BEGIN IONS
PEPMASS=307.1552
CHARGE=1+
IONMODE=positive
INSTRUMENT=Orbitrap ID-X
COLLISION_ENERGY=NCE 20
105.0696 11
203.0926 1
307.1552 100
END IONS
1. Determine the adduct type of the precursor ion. [M+H]+
2. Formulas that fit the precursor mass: C18H18N4O (-0.4 ppm), C10H22N6O3S (+1.7 ppm), C12H23ClF4N2 (-2.2 ppm), C13H18F4N4 (+3.8 ppm); 14 CHNOPSFCl formulas within 5 ppm
3. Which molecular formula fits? C18H18N4O
4. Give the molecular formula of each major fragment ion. 105.0696 C8H9+
5. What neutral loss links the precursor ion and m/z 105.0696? C10H10N4O
6. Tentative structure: C(Cc1ccccc1)Nc1nc(=O)c(Cc2ccccc2)n[nH]1
